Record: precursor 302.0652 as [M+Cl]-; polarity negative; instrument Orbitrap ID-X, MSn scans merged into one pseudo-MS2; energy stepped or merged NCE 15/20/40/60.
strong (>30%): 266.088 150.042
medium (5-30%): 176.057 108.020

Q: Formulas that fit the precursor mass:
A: C12H20Cl2FN (+0.4 ppm), C11H14FN5S (+1.5 ppm), C8H15F2N5OS (-2.8 ppm), C10H13N5O4 (-3.6 ppm); 9 CHNOPSFCl formulas within 5 ppm
Q: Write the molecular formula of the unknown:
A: C10H13N5O4
